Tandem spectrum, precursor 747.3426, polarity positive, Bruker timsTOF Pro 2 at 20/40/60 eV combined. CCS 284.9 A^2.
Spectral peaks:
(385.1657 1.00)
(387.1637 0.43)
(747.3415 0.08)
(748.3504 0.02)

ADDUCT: [2M+Na]+
FORMULA: C20H27ClN2O2
